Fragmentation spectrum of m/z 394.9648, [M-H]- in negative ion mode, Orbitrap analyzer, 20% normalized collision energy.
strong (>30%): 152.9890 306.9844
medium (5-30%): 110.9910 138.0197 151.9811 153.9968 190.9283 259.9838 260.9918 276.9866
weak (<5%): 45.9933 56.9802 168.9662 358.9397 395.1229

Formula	C14H8N2O8S2
Smiles	O=C(O)c1cc(SSc2ccc([N+](=O)[O-])c(C(=O)O)c2)ccc1[N+](=O)[O-]
